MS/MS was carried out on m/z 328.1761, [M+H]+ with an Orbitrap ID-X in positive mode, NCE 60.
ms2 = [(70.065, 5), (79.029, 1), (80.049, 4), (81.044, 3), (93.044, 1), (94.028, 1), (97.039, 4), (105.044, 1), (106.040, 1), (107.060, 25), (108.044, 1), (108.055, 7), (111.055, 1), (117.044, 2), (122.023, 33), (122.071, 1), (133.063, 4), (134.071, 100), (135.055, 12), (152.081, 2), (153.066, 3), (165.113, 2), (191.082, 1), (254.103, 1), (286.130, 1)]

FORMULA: C17H21N5O2
FRAGMENTS: 134.071 C7H8N3+, 122.023 C6H4NO2+, 107.060 C6H7N2+
SMILES: CC(C)Oc1ccc(C(=O)N(C)C2CN(c3cnccn3)C2)cn1
